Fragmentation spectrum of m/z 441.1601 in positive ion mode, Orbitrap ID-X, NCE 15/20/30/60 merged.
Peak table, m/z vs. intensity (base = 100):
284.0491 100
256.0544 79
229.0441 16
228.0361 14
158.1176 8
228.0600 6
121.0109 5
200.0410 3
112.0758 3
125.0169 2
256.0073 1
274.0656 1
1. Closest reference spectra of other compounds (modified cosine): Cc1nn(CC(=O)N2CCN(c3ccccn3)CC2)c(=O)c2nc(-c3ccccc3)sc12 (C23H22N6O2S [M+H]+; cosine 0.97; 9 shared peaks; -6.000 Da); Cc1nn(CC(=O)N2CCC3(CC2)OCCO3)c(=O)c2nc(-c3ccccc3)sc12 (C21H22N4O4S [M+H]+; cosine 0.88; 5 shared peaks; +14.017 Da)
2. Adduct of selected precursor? [M+H]+
3. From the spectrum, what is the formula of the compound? C22H24N4O4S
4. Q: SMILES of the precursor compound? CCOC(=O)C1CCN(C(=O)Cn2nc(C)c3sc(-c4ccccc4)nc3c2=O)CC1
5. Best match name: ETHYL 1-(2-{7-METHYL-4-OXO-2-PHENYL-4H,5H-[1,3]THIAZOLO[4,5-D]PYRIDAZIN-5-YL}ACETYL)PIPERIDINE-4-CARBOXYLATE
